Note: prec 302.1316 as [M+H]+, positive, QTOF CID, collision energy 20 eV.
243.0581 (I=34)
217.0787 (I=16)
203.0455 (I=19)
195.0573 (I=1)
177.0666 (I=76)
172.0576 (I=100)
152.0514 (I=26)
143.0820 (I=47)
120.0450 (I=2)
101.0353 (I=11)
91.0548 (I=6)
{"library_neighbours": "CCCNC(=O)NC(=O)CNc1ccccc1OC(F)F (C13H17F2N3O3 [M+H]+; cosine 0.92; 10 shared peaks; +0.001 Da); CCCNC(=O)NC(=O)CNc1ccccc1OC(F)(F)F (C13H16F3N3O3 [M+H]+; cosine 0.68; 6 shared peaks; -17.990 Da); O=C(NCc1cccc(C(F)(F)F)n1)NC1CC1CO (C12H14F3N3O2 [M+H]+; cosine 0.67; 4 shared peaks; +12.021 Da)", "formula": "C13H17F2N3O3", "fragments": "243.0581 C10H9F2N2O3+, 172.0576 C8H8F2NO+, 143.0820 C6H11N2O2+", "smiles": "FC(F)Oc1ccccc1NCC(=O)NC(=O)NC(C)C"}
